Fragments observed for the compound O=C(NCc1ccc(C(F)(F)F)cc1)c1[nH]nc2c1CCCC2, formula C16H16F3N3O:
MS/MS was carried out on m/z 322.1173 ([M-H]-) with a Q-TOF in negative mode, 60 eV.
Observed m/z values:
(93.0464 28.9), (117.0461 27.4), (119.0617 100.0), (121.0775 73.5), (134.0348 2.5), (145.0270 88.7)
CCS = 179.4
